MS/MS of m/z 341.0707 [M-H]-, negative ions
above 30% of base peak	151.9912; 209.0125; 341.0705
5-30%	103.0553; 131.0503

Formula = C18H15ClN2O3
Fragments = 209.0125 C9H6ClN2O2-, 151.9912 C7H3ClNO-, 131.0503 C9H7O-
Smiles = CNC(=O)c1cc(NC(=O)c2oc3ccccc3c2C)ccc1Cl
Instrument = Bruker timsTOF Pro 2
Collision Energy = 20/40/60 eV combined
Ccs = 186.1
